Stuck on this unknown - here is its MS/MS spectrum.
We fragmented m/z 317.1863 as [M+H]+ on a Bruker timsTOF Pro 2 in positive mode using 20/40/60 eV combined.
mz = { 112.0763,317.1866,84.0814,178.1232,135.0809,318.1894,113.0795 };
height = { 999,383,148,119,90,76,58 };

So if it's [M+H]+, the molecule itself is 317.1863 - 1.0073 = 316.1790 Da.
Mass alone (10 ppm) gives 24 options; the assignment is C18H24N2O3, error +1.0 ppm, RDBE 8.
Given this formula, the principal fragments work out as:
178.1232 C11H16NO+, loss of C7H9NO2
135.0809 C9H11O+, loss of C9H14N2O2
112.0763 C6H10NO+, loss of C12H15NO2
84.0814 C5H10N+, loss of C13H15NO3; tetrahydropyridinium (piperidine type)
Substructures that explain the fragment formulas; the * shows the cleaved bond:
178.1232 *N1CCCCc2ccc(OC)cc21
135.0809 *CCc1ccc(OC)cc1*
112.0763 *C1CCCC(=O)N1C
Annotation: COc1ccc2c(c1)N(C(=O)C1CCCC(=O)N1C)CCCC2, C18H24N2O3
